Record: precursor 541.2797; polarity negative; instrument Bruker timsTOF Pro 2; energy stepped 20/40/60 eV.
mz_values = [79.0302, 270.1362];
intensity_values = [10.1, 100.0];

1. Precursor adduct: [2M-H]-
2. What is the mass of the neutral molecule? 271.1433
3. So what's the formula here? C14H17N5O
4. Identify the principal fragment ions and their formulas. 270.1362 C14H16N5O-, 79.0302 C4H3N2-
5. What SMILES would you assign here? Cc1c(NC(=O)c2ccnnc2)cnn1C1CCCC1
6. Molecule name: N-(1-cyclopentyl-5-methyl-1H-pyrazol-4-yl)pyridazine-4-carboxamide
